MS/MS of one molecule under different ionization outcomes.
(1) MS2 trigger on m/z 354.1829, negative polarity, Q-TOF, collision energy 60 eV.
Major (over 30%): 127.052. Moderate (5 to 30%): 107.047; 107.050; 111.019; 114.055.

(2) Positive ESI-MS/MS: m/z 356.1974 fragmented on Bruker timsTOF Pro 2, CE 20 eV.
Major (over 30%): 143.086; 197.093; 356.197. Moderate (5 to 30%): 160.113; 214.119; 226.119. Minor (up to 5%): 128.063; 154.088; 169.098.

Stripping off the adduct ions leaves 355.1902 from 354.1829 as [M-H]-, 355.1901 from 356.1974 as [M+H]+.
Formula: C20H25N3O3
Fragments: from the [M+H]+ precursor, 226.119 C10H16N3O3+; 214.119 C9H16N3O3+; 197.093 C9H13N2O3+; 160.113 C11H14N+; 143.086 C11H11+
Name: 5,5-dimethyl-3-[4-oxo-4-(4-phenyl-1,2,3,6-tetrahydropyridin-1-yl)butyl]imidazolidine-2,4-dione
Smiles: N1C(=O)N(CCCC(=O)N2CC=C(c3ccccc3)CC2)C(=O)C1(C)C
